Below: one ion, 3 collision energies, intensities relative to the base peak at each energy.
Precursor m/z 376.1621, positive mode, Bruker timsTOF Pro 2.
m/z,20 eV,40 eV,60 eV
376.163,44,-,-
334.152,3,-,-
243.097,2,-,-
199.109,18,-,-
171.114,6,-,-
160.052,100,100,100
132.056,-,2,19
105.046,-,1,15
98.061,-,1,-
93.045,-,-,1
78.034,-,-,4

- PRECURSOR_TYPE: [M+H]+
- Fragmentation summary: 199.109 C9H15N2O3+, 160.052 C8H6N3O+, 132.056 C7H6N3+
- Molecular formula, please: C17H21N5O5
- Assigned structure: CC(=O)N(CC(=O)O)CC1CN(C(=O)c2cnn3ccc(C)nc23)CCO1
